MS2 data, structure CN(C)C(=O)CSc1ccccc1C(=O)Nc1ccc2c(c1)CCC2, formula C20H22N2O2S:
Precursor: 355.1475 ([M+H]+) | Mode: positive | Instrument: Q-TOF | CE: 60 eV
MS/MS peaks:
[72.0445:3]
[91.0544:3]
[105.0702:7]
[109.0112:30]
[115.0546:5]
[117.0641:6]
[121.0111:9]
[123.0268:3]
[132.0814:9]
[135.9982:12]
[137.0062:100]
[146.0969:14]
[149.0061:9]
[151.0217:12]
[165.0251:14]
[180.0485:24]
[250.0687:5]
